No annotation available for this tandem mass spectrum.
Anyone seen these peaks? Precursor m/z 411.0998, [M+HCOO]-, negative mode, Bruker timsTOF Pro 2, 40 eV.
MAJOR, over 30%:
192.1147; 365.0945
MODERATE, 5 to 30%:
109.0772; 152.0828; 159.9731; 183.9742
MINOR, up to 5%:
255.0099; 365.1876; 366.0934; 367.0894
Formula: C17H20Cl2N4O
Which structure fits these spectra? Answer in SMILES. CCc1nn(C)cc1C(=O)NC1CCN(c2ccc(Cl)cc2Cl)C1
Identified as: N-[1-(2,4-dichlorophenyl)pyrrolidin-3-yl]-3-ethyl-1-methyl-1H-pyrazole-4-carboxamide
